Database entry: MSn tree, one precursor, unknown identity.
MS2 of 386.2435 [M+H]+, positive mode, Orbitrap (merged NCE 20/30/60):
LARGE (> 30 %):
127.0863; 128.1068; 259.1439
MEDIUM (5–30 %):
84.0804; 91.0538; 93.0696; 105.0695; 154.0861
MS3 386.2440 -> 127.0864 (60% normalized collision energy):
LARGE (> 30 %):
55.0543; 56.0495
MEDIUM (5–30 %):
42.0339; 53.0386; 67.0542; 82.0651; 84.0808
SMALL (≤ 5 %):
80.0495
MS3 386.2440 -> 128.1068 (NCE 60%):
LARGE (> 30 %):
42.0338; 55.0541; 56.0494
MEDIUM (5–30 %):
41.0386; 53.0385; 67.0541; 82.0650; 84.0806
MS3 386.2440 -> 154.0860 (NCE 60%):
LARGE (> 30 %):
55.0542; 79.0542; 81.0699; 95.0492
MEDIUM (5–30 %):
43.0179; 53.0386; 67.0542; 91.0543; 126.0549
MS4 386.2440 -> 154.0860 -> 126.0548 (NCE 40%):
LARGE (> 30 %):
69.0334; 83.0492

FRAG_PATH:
C22H32N3O3+ -(C16H21NO2)-> C6H11N2O+
C22H32N3O3+ -(C15H18N2O2)-> C7H14NO+
C22H32N3O3+ -(C14H20N2O)-> C8H12NO2+ -(C2H4)-> C6H8NO2+
Formula: C22H31N3O3
Name: N-[1-(3-phenylpropanoyl)piperidin-4-yl]-1-oxa-7-azaspiro[3.5]nonane-7-carboxamide
Smiles: O=C(CCc1ccccc1)N1CCC(NC(=O)N2CCC3(CCO3)CC2)CC1
